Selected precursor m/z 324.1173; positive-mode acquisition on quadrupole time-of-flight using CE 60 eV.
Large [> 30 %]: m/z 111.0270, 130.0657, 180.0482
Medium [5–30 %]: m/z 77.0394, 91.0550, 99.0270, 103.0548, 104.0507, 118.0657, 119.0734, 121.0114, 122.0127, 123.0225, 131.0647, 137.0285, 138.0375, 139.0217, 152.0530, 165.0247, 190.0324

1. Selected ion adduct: [M+H]+
2. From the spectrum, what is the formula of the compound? C18H17N3OS
3. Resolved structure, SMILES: c12ccccc1c(Cc1nc3sc(C)c(CC)c3c(=O)[nH]1)c[nH]2
